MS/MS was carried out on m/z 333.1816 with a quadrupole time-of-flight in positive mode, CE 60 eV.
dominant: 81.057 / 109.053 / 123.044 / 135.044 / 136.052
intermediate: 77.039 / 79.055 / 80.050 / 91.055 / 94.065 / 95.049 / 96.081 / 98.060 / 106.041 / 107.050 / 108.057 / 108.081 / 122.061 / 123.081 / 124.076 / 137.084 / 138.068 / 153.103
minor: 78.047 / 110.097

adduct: [M+H]+
formula: C18H24N2O4
smiles: COc1cc(C)ccc1OCC(=O)N1CCCC2C(=O)N(C)CC21
